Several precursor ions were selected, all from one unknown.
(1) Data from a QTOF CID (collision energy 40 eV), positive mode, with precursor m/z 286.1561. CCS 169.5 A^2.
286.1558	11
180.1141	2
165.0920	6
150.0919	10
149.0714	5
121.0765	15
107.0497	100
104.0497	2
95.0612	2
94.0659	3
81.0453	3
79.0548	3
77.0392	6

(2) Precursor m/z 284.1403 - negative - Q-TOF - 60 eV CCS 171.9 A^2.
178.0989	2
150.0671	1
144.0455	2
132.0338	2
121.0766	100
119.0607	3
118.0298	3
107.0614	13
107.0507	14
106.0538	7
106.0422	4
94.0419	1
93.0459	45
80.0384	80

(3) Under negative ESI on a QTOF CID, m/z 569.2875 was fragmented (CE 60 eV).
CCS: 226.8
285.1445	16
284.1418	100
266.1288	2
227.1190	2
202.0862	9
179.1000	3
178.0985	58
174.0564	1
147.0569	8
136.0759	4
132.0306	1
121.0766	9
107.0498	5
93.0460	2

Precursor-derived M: 285.1488 from 286.1561 as [M+H]+, 285.1476 from 284.1403 as [M-H]-, 285.1474 from 569.2875 as [2M-H]-.
formula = C16H19N3O2
fragments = from the [M-H]- precursor, 121.0766 C7H9N2-, 107.0614 C6H7N2-, 107.0507 C7H7O-, 93.0459 C5H5N2-, 80.0384 C4H4N2-
smiles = CN(Cc1cccc(O)c1)C(=O)C1CCc2cncn2C1
